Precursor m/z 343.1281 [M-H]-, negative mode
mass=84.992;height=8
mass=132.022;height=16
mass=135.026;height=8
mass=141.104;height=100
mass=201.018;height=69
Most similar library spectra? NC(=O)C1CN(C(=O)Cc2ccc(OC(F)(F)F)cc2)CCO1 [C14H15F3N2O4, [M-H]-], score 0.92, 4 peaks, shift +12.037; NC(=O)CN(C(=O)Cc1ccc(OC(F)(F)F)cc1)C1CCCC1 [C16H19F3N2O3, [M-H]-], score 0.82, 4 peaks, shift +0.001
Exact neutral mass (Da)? 344.1348
Formula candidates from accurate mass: C12H25ClN2O7 (+1.0 ppm), C16H19F3N2O3 (+1.7 ppm), C15H24ClF3O3 (-3.6 ppm), C11H20ClF3N6O (+4.2 ppm), C19H18F2N2O2 (+5.1 ppm); 70 CHNOPSFCl formulas within 10 ppm
Formula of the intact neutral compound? C16H19F3N2O3
Calculated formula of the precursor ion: C16H18F3N2O3-
Top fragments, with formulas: 201.018 C9H4F3O2-, 141.104 C7H13N2O-, 132.022 C8H4O2-
Which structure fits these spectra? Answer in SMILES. CC1CCC(C(N)=O)CN1C(=O)Cc1ccc(OC(F)(F)F)cc1
Instrument: Bruker timsTOF Pro 2
Which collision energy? 40 eV
Collision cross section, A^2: 179.9
